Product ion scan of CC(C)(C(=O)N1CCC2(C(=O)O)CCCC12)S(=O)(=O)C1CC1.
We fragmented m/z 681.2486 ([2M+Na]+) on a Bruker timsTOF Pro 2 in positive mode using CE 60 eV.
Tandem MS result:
246.111: 0.333
352.120: 1.000 [C15H23NNaO5S+]
